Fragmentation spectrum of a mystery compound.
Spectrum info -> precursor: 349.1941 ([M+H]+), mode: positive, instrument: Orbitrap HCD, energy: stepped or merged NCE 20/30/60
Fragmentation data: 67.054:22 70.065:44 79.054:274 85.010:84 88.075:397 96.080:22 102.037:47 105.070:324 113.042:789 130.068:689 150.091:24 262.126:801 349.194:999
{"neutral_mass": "348.1871", "fragments": "262.126 C15H20NOS+; 130.068 C6H12NS+; 113.042 C6H9S+; 105.070 C8H9+; 88.075 C4H10NO+; 85.010 C4H5S+; 79.054 C6H7+; 70.065 C4H8N+", "formula": "C19H28N2O2S", "rdbe": "7", "smiles": "C1(CNC(=O)Cc2cccc(C)c2)(N2CCOCC2)CCSCC1"}
